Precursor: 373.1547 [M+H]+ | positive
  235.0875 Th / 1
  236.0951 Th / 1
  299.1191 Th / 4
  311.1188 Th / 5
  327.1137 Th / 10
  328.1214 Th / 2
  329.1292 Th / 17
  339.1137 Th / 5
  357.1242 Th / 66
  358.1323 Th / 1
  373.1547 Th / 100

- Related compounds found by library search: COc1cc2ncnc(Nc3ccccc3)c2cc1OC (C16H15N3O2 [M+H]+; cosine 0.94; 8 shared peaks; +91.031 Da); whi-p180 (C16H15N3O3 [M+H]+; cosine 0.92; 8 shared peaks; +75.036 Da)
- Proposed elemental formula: C23H20N2O3
- Peak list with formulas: 357.1242 C22H17N2O3+; 329.1292 C21H17N2O2+; 327.1137 C21H15N2O2+
- Which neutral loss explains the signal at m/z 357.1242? CH4
- Sum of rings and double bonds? 15
- Translate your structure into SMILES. COc1cc2nccc(Nc3cccc(Oc4ccccc4)c3)c2cc1OC
- Which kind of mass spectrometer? Orbitrap ID-X
- Collision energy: NCE 20/60 merged
